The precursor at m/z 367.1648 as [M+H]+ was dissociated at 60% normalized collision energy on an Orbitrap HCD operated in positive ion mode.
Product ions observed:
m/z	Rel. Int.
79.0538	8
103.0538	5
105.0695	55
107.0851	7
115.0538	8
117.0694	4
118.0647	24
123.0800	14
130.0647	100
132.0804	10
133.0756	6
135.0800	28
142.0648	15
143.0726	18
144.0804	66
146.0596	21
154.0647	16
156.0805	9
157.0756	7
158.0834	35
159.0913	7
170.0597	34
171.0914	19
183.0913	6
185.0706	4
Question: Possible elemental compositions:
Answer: C11H20F2N8O4 (-0.1 ppm), C21H22N2O4 (-1.2 ppm), C14H19FN8O3 (+3.0 ppm), C14H28ClN4O3P (-3.4 ppm); 40 CHNOPSFCl formulas within 5 ppm
Question: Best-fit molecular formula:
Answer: C21H22N2O4
Question: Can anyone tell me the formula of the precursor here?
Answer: C21H23N2O4+
Question: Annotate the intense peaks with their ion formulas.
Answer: 170.0597 C11H8NO+, 158.0834 C10H10N2+, 146.0596 C9H8NO+, 144.0804 C10H10N+, 135.0800 C9H11O+, 130.0647 C9H8N+, 118.0647 C8H8N+, 105.0695 C8H9+
Question: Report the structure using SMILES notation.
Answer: Cc1ccc(C)c(OCC(=O)NC(Cc2c[nH]c3ccccc23)C(=O)O)c1
Question: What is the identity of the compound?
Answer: 2-[2-(2,5-dimethylphenoxy)acetamido]-3-(1H-indol-3-yl)propanoicacid
